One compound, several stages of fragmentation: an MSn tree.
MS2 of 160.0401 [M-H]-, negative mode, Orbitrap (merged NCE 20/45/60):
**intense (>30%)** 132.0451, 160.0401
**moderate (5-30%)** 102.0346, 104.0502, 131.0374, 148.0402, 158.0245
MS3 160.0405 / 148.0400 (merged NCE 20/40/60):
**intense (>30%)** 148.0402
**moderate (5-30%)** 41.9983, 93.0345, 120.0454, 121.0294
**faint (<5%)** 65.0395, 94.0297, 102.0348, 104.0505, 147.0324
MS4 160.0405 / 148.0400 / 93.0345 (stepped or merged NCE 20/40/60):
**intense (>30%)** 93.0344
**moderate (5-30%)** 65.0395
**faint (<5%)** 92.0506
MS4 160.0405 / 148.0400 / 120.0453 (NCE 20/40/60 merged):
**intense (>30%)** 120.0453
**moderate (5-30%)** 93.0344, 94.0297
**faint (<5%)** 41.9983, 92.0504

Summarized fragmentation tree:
C9H6NO2-, minus C gives C8H6NO2-, minus C2HNO gives C6H5O-
C9H6NO2-, minus C gives C8H6NO2-, minus CO gives C7H6NO-
Question: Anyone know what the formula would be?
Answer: C9H7NO2
Question: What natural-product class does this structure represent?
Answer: Alkaloids > Tryptophan alkaloids
Question: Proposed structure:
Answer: O=Cc1c[nH]c2cccc(O)c12
Question: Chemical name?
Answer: 4-hydroxy-1H-indole-3-carbaldehyde
